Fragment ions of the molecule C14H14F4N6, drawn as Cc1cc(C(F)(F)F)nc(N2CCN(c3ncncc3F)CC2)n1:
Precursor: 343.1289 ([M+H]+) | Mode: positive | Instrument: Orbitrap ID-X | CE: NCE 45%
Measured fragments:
113.0507 , 4 / 140.0617 , 18 / 204.0743 , 10 / 230.0899 , 100 /
231.0853 , 10 / 343.1285 , 13
